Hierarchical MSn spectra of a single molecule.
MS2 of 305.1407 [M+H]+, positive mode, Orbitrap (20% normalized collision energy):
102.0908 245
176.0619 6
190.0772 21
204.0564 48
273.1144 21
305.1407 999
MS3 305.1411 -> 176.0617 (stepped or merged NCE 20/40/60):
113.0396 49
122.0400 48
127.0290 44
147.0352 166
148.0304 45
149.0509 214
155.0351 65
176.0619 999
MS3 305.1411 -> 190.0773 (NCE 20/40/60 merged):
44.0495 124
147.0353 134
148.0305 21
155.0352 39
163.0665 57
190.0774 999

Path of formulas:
C15H18FN4O2+ -(C6H11NO2)-> C9H7FN3+
C15H18FN4O2+ -(C5H9NO2)-> C10H9FN3+
formula	C15H17FN4O2
smiles	COCCN1CCN(c2ncnc3cccc(F)c23)CC1=O
